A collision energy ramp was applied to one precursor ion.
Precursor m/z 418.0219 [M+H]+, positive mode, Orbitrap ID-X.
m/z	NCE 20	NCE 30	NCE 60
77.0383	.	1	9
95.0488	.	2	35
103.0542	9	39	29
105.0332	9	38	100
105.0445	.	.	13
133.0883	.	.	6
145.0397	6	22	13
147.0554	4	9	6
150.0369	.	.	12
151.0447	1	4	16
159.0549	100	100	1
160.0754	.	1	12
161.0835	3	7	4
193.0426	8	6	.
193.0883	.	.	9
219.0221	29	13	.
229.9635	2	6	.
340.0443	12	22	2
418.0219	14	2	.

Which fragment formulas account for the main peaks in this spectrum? 219.0221 C10H7N2O2S+; 160.0754 C10H10NO+; 103.0542 C8H7+. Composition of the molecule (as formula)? C18H16BrN3O2S. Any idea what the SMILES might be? Cc1cc(Br)cc(C)c1NC(=O)Cn1nc(-c2ccccc2)oc1=S.
